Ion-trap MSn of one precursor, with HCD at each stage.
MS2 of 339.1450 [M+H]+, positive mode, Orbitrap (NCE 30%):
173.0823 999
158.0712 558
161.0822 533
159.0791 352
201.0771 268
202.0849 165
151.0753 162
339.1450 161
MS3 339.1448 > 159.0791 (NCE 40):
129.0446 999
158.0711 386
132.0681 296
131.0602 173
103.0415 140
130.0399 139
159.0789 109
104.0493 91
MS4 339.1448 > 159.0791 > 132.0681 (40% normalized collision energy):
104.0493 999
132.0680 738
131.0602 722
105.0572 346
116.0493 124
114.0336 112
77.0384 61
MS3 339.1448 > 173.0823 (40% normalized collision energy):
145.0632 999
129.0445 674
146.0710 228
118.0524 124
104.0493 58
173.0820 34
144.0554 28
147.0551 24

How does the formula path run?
C18H19N4O3+ -(C9H10NO3)-> C9H9N3+ -(CHN)-> C8H8N2+
C18H19N4O3+ -(C9H10O3)-> C9H9N4+
Formula: C18H18N4O3
Smiles: CCOc1ccccc1OCC(=O)NN=C1N=C(N)c2ccccc21
